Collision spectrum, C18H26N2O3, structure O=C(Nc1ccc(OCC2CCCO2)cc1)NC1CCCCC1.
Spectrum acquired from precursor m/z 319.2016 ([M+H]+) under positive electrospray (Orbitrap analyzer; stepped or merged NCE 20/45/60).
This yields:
30-100%: 319.2005 [C18H27N2O3+]. 5-30%: 43.0177 [C2H3O+], 55.0539 [C4H7+], 57.0696 [C4H9+], 67.0539 [C5H7+], 85.0644 [C5H9O+], 108.0440 [C6H6NO+], 110.0596 [C6H8NO+], 153.0655 [C7H9N2O2+], 194.1173 [C11H16NO2+], 199.1228 [C13H15N2+]. 0-5%: 100.1115 [C6H14N+], 121.0757 [C7H9N2+], 235.1439 [C13H19N2O2+].
